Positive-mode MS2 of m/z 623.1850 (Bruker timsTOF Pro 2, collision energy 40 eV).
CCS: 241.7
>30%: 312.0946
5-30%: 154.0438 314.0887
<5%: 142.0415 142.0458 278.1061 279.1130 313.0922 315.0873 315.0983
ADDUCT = [2M+H]+
FORMULA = C12H17N5OS2
FRAGMENTS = 312.0946 C12H18N5OS2+
GROUPS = thioether
NAME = 5-{[(5-tert-butyl-1,3,4-oxadiazol-2-yl)methyl]sulfanyl}-N-cyclopropyl-1,3,4-thiadiazol-2-amine
SMILES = CC(C)(C)c1nnc(CSc2nnc(NC3CC3)s2)o1
